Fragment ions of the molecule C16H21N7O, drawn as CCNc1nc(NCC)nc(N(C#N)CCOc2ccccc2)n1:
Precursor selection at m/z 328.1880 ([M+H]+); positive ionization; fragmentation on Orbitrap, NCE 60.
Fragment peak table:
mz,intensity
96.055,100
124.087,72
68.024,44
95.049,36
71.060,36
208.130,32
180.099,31
152.068,29
93.070,28
91.054,28
138.077,27
136.061,23
195.135,22
166.109,18
103.054,15
121.064,14
105.044,13
110.046,13
164.093,12
43.029,8
